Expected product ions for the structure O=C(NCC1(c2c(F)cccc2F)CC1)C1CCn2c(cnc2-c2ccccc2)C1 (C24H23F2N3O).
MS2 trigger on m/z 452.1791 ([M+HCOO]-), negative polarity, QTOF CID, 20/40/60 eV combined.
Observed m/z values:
# mass,relative abundance,Ion
147.0528,0.052,
162.0724,1.000,C10H9FN-
386.1666,0.483,C24H21FN3O-
